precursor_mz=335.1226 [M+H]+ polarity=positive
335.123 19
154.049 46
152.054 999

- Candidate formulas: C17H19FN2O2S (+0.6 ppm), C10H19FN8S2 (-1.5 ppm), C14H23ClF4S (+2.4 ppm), C9H23FN4O4S2 (+2.5 ppm), C12H14N8O4 (+4.6 ppm); 74 CHNOPSFCl formulas within 10 ppm
- Formula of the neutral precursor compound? C17H19FN2O2S
- Ring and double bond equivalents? 9
- Predicted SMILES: COC(=O)C(NC(C)c1csc(C2CC2)n1)c1ccc(F)cc1
- Instrument: Bruker timsTOF Pro 2
- CE: 20 eV
- Collision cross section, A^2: 177.4
